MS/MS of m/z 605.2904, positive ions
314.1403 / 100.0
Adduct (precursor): [2M+Na]+. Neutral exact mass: 291.1504. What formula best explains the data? C13H25NO4S. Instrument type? Bruker timsTOF Pro 2. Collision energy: 20 eV. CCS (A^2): 246.7.
